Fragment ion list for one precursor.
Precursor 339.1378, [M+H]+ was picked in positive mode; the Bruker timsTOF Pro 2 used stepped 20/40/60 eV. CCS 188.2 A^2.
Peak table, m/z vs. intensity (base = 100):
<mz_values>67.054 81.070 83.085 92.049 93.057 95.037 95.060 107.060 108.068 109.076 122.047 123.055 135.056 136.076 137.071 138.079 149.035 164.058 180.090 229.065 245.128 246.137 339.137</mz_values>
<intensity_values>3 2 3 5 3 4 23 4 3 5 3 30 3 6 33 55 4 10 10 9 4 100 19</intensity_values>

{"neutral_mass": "338.1300", "precursor_ion": "C16H23N2O4S+", "fragments": "246.137 C14H18N2O2+, 138.079 C7H10N2O+, 137.071 C7H9N2O+", "formula": "C16H22N2O4S", "rdbe": "7", "groups": "amide; methoxy; aniline nitrogen; sulfonamide; benzene ring", "smiles": "CCS(=O)(=O)Nc1ccc(NC(=O)CC2C=CCC2)cc1OC"}
